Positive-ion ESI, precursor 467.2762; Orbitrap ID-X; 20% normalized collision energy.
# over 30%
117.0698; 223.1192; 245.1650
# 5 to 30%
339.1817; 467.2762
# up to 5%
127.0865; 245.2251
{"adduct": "[M+H]+", "formula": "C25H34N6O3", "name": "Mutant IDH1 inhibitor", "smiles": "C1(=O)OCC(C(C)C)N1c1ccnc(NC(C)c2ccc(CN3CCN(C(C)=O)CC3)cc2)n1"}
